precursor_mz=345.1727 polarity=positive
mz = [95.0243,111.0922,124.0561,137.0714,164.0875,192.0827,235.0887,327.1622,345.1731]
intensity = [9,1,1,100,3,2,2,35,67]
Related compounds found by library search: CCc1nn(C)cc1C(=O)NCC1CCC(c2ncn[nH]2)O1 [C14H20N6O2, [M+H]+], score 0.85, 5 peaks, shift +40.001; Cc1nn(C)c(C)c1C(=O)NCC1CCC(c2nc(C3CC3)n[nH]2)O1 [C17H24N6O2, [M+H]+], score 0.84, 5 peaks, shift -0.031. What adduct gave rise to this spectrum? [M+H]+. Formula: C18H21FN4O2. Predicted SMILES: CC(C)n1cc(C(=O)NC2CCCN(c3ccccc3F)C2=O)cn1. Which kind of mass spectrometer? Bruker timsTOF Pro 2. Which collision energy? 20 eV. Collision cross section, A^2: 185.7.
